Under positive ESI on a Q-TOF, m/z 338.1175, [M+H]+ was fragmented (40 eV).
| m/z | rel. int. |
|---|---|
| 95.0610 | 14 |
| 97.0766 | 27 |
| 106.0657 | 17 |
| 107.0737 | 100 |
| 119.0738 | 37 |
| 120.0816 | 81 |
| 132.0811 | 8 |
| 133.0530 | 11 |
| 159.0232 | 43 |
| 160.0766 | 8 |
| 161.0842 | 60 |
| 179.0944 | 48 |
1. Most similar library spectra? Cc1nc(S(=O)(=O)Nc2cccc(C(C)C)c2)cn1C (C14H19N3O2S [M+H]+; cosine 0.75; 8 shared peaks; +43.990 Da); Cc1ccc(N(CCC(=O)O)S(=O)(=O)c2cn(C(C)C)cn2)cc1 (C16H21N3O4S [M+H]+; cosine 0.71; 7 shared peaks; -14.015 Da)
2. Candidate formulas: C15H19N3O4S (+1.8 ppm), C18H18F3NS (-2.9 ppm), C12H23ClF3NO2S (+3.6 ppm), C12H17F2N3O6 (+5.0 ppm), C21H14F3N (+7.1 ppm); 68 CHNOPSFCl formulas within 10 ppm
3. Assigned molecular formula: C15H19N3O4S
4. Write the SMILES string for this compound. Cc1nc(S(=O)(=O)Nc2cccc(CCCC(=O)O)c2)cn1C
